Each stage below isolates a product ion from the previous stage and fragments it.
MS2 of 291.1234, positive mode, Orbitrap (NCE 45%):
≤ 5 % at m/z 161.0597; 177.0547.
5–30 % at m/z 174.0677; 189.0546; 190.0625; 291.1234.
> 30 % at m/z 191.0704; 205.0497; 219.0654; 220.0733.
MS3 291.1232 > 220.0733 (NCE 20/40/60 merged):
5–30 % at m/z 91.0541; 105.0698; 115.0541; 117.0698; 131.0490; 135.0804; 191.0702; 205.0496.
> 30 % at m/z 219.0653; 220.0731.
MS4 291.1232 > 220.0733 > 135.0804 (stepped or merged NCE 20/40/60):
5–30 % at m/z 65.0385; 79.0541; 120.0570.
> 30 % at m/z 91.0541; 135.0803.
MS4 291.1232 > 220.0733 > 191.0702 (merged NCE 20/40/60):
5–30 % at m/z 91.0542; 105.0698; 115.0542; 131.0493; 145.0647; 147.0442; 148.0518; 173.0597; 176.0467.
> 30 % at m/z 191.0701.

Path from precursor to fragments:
C16H19O5+ -(C4H7O)-> C12H12O4+ -(CHO)-> C11H11O3+
1. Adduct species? [M+H]+
2. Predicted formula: C16H18O5
3. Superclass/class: Phenylpropanoids and polyketides > Coumarins and derivatives
4. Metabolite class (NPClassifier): Shikimates and Phenylpropanoids / Coumarins
5. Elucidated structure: O(C)c1c(CC(O)C(=C)C)c(OC)cc2oc(=O)ccc12
6. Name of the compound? (-)-Toddanol
